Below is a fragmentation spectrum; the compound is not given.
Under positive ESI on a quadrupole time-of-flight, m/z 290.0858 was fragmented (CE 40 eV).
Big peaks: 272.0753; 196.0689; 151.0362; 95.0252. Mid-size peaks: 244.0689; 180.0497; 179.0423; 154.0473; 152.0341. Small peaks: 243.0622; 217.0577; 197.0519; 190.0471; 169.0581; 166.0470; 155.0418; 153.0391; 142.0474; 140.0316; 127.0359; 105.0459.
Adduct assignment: [M+H]+. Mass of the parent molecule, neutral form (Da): 289.0775. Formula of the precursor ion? C13H10F2N5O+. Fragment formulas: 272.0753 C13H8F2N5+; 196.0689 C9H8F2N3+; 95.0252 C4H3N2O+. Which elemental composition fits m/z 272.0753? C13H8F2N5+. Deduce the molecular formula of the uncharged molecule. C13H9F2N5O. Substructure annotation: amide, benzene ring, pyrazole, aryl fluoride. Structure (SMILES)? O=C(Nc1cc(-c2cccc(F)c2F)n[nH]1)c1cc[nH]n1.
